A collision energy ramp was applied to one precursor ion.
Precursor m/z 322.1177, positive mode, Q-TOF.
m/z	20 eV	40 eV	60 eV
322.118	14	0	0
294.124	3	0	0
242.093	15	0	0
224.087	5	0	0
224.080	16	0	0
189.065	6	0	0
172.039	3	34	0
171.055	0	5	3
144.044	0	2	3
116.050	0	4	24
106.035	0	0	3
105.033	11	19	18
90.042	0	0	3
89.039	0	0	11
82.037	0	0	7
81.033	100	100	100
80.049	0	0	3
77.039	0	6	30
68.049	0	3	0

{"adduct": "[M+H]+", "formula": "C18H15N3O3", "smiles": "c1ccc(-c2cc(C(=O)N(CCC#N)Cc3ccco3)no2)cc1", "name": "N-(2-cyanoethyl)-N-[(furan-2-yl)methyl]-5-phenyl-1,2-oxazole-3-carboxamide"}
